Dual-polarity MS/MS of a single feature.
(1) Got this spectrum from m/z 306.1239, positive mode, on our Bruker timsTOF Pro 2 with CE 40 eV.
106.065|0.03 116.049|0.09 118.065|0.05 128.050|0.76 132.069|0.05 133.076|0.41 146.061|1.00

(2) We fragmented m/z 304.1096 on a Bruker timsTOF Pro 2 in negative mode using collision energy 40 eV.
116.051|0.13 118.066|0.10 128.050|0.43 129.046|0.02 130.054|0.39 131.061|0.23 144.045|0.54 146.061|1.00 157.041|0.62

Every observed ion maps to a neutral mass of 305.1166 from 306.1239 as [M+H]+; 305.1169 from 304.1096 as [M-H]-.
FORMULA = C18H15N3O2
FRAGMENTS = from the [M-H]- precursor, 157.041 C9H5N2O-, 146.061 C9H8NO-, 144.045 C9H6NO-, 130.054 C8H6N2-, 128.050 C9H6N-
SMILES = c12ccccc1C(C(=O)Nc1ccc3[nH]ccc3c1)CC(=O)N2
